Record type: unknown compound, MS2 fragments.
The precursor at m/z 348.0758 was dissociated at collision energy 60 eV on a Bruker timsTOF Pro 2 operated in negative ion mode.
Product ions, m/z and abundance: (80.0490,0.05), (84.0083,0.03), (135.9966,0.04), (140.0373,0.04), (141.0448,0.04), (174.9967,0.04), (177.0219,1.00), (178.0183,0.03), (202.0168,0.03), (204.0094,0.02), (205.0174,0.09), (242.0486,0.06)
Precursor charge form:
[M-H]-
What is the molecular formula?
C16H16ClN3O4
Functional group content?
carboxylic acid, amide, benzene ring, morpholine, pyrazole, aryl chloride
What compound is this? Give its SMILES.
C1COC(CC(=O)O)CN1C(=O)c1cc(-c2ccc(Cl)cc2)n[nH]1
